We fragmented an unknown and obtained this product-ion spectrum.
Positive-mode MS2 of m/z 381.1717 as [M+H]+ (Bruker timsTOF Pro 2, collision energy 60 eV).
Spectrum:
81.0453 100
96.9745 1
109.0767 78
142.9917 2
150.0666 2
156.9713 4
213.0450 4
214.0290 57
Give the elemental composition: C16H24N6O3S
Any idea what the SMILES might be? CCn1cc(CN(C(=O)c2cc3n(n2)CCN(C)S3(=O)=O)C(C)C)cn1
